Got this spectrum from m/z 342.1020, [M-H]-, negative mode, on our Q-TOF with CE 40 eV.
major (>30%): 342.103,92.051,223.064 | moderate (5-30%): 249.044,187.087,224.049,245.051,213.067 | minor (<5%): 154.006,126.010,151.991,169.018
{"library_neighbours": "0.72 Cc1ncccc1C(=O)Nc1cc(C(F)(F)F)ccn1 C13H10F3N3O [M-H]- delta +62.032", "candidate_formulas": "C18H18ClN3O2 (+1.5 ppm), C11H20F2N3O5P (-4.6 ppm), C10H15FN9O2P (+6.5 ppm); 67 CHNOPSFCl formulas within 10 ppm", "formula": "C18H18ClN3O2", "fragments": "249.044 C12H10ClN2O2-, 245.051 C13H10ClN2O-, 223.064 C11H12ClN2O-, 187.087 C11H11N2O-, 92.051 C6H6N-", "groups": "amide; benzene ring; pyridine; pyrrolidine; aryl chloride", "smiles": "Cc1ncccc1C(=O)Nc1cc(Cl)ccc1C(=O)N1CCCC1"}
